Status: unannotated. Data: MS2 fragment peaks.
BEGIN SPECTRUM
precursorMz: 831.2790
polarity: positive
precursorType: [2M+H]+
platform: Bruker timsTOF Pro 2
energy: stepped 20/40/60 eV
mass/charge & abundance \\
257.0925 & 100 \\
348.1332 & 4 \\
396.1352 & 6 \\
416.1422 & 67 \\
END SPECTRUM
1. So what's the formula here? C21H19F2N3O4
2. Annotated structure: Cc1noc(C)c1CC(=O)Nc1cccc(C(=O)Nc2cccc(OC(F)F)c2)c1
